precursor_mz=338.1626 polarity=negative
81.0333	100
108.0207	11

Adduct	[M-H]-
Candidate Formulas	C15H30FNO2S2 (-1.0 ppm), C18H21N5O2 (+1.0 ppm), C13H24F3N5S (-1.7 ppm), C11H26N5O5P (+8.0 ppm); 33 CHNOPSFCl formulas within 10 ppm
Formula	C18H21N5O2
Smiles	Cc1noc(C)c1CN(C)C(=O)Nc1cnn(Cc2ccccc2)c1
Instrument	Bruker timsTOF Pro 2
Collision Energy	60 eV
Ccs	191.5
